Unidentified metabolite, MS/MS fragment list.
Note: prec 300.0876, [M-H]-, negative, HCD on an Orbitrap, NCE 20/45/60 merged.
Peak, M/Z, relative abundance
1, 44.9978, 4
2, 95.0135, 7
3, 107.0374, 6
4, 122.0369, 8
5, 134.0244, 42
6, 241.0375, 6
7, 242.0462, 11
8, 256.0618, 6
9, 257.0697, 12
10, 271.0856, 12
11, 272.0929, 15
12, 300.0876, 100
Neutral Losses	CO (carbon monoxide) to 272.0929
Formula	C16H15NO5
Smiles	COc1cc(OC)cc(C(=O)Nc2ccc3c(c2)OCO3)c1
